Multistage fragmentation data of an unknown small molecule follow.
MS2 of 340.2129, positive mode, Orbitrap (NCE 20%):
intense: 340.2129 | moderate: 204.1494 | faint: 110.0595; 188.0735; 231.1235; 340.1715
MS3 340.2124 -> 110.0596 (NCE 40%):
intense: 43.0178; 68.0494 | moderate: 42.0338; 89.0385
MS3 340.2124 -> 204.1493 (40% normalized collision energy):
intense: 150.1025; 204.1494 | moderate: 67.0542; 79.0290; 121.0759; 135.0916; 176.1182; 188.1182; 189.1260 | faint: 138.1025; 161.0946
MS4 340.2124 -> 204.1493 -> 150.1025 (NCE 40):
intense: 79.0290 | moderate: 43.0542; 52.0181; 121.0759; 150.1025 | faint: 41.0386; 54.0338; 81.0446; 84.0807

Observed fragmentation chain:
C19H26N5O+ -(C7H8N2O)-> C12H18N3+ -(C4H6)-> C8H12N3+
Anyone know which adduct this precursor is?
[M+H]+
Give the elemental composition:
C19H25N5O
Proposed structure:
CC(C)c1nccc(N2CCC(COc3ccc(C4CC4)nn3)C2)n1
Name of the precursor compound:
4-(3-{[(6-cyclopropylpyridazin-3-yl)oxy]methyl}pyrrolidin-1-yl)-2-(propan-2-yl)pyrimidine
